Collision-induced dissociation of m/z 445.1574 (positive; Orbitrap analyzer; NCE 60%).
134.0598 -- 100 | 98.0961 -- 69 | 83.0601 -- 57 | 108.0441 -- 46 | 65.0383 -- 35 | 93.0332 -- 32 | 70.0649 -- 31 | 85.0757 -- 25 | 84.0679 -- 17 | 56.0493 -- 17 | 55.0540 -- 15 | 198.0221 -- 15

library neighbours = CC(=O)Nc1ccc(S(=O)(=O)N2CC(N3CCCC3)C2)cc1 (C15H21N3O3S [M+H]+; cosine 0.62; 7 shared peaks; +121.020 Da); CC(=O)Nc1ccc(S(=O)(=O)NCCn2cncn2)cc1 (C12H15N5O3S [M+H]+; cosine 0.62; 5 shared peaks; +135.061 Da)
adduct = [M+H]+
formula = C18H28N4O5S2
smiles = CC(=O)Nc1ccc(S(=O)(=O)N2CCN(S(=O)(=O)N3CCCCCC3)CC2)cc1
